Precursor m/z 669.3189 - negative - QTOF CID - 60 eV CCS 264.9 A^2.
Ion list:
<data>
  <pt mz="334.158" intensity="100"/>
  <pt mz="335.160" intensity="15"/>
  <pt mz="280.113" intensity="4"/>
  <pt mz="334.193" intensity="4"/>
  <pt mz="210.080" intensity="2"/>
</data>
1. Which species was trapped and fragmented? [2M-H]-
2. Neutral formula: C20H21N3O2
3. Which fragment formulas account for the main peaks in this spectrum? 334.158 C20H20N3O2-
